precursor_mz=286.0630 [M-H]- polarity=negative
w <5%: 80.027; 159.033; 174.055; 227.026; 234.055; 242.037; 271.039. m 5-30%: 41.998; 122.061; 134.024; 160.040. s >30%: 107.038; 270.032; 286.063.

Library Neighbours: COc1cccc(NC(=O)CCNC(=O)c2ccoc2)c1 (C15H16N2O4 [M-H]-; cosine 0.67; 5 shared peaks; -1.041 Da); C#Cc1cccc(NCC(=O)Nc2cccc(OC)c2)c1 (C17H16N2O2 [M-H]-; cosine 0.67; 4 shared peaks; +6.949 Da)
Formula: C16H14ClNO2
Fragments: 270.032 C15H9ClNO2-; 134.024 C7H4NO2-; 122.061 C7H8NO-; 107.038 C6H5NO-; 41.998 CNO-
Diagnostic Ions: 41.998 = cyanate
Rdbe: 10
Class: Phenylpropanoids and polyketides > Cinnamic acids and derivatives > Cinnamic acid amides
Smiles: c1cc(Cl)ccc1C=CC(=O)Nc1cccc(OC)c1
Instrument: Orbitrap ID-X, MSn scans merged into one pseudo-MS2
Collision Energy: stepped or merged NCE 20/30/40/60
